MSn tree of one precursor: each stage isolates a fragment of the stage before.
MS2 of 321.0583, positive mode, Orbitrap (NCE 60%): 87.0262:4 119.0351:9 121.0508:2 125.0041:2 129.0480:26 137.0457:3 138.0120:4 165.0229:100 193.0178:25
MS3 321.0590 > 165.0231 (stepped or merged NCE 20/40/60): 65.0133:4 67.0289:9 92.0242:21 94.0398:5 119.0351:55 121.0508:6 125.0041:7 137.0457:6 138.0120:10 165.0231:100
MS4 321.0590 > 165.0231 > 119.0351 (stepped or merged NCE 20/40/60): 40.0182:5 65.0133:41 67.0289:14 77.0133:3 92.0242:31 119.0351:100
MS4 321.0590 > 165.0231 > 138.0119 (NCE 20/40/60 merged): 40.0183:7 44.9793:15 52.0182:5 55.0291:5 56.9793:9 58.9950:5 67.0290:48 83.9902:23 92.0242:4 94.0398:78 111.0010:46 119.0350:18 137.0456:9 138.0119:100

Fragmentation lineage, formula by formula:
C12H13N6OS2+ -(C6H8N2OS)-> C6H5N4S+ -(CH2S)-> C5H3N4+
C12H13N6OS2+ -(C6H8N2OS)-> C6H5N4S+ -(CHN)-> C5H4N3S+
1. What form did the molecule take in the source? [M+H]+
2. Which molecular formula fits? C12H12N6OS2
3. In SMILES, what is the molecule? N(C(=O)CSc1ncnc2nc[nH]c12)c1nc(C)c(C)s1
4. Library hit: N-(4,5-dimethyl-1,3-thiazol-2-yl)-2-(7H-purin-6-ylsulfanyl)acetamide
